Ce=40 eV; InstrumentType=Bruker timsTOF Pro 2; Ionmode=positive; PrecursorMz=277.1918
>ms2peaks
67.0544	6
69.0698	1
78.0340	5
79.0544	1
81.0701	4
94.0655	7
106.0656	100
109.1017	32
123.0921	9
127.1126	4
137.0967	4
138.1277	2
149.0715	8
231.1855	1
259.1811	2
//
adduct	[M+H]+
precursor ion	C16H25N2O2+
formula	C16H24N2O2
rdbe	6
groups	amide, alcohol, pyridine
smiles	C1CC(C)(C)CC(O)(C(=O)NCCc2ccccn2)C1
